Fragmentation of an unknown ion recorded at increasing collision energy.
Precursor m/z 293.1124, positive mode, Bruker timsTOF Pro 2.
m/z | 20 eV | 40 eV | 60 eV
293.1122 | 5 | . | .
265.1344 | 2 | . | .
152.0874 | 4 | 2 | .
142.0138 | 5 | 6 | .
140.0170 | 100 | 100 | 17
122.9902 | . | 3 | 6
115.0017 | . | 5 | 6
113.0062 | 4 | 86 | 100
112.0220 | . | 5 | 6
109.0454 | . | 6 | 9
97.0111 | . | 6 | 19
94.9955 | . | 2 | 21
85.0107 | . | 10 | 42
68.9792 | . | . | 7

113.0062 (C5H5OS+) becomes the base peak at high energy, while 140.0170 (C6H6NOS+) holds that role at low energy.
How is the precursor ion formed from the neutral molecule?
[M+H]+
What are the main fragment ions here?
140.0170 C6H6NOS+, 113.0062 C5H5OS+, 97.0111 C5H5S+, 94.9955 C5H3S+, 85.0107 C4H5S+
Best-fit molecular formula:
C15H17FN2OS
Proposed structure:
C(N)(=O)c1csc(CN(CC)Cc2cccc(F)c2)c1
What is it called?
5-({ethyl[(3-fluorophenyl)methyl]amino}methyl)thiophene-3-carboxamide
